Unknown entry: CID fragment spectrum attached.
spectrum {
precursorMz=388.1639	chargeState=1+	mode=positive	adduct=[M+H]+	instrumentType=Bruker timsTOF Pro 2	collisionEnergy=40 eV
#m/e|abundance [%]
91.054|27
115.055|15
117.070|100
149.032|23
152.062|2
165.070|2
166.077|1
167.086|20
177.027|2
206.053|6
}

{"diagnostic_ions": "91.054 = benzyl/tropylium", "formula": "C21H20F3N3O", "name": "N-(3,3-diphenylpropyl)-2-[3-(trifluoromethyl)-1H-pyrazol-1-yl]acetamide", "smiles": "O=C(Cn1ccc(C(F)(F)F)n1)NCCC(c1ccccc1)c1ccccc1"}
